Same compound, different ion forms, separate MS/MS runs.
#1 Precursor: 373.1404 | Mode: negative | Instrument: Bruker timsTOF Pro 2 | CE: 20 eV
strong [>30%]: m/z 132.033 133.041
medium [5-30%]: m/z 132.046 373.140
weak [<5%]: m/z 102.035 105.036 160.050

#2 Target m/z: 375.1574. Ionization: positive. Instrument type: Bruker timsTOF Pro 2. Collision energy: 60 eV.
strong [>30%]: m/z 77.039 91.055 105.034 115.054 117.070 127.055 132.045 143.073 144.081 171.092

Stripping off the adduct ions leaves 374.1477 from 373.1404 as [M-H]-, 374.1501 from 375.1574 as [M+H]+.
Formula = C20H18N6O2
Fragments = from the [M+H]+ precursor, 171.092 C11H11N2+, 144.081 C10H10N+, 143.073 C10H9N+, 132.045 C8H6NO+, 77.039 C6H5+
Name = 2-(4-oxo-3,4-dihydro-1,2,3-benzotriazin-3-yl)-N-({2-[(1H-pyrazol-1-yl)methyl]phenyl}methyl)acetamide
Smiles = O=C(Cn1nnc2ccccc2c1=O)NCc1ccccc1Cn1cccn1
